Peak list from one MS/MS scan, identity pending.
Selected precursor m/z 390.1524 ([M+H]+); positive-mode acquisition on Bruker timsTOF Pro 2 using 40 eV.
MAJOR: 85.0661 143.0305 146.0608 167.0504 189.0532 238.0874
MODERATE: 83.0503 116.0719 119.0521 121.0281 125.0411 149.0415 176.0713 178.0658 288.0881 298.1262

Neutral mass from [M+H]+: 390.1524 - 1.0073 = 389.1451 Da.
Taking C18H22F3NO5 from the 108 candidates at 10 ppm (+0.3 ppm error, RDBE 7).
Here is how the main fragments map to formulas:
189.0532 C9H8F3O+, loss of C9H15NO4
143.0305 C7H5F2O+, loss of C11H18FNO4
121.0281 C7H5O2+, loss of C11H18F3NO3
116.0719 C5H10NO2+, loss of C13H13F3O3
85.0661 C5H9O+, loss of C13H14F3NO4
83.0503 C5H7O+, loss of C13H16F3NO4
Fragment-to-structure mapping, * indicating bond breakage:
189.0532 *C(C)Oc1ccccc1C(F)(F)F
85.0661 *C1CCOCC1
83.0503 *C1CCOCC1
Structure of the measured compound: 3-[N-(oxan-4-yl)-2-[2-(trifluoromethyl)phenoxy]propanamido]propanoic acid, C18H22F3NO5, FC(F)(F)c1ccccc1OC(C)C(=O)N(CCC(=O)O)C1CCOCC1.
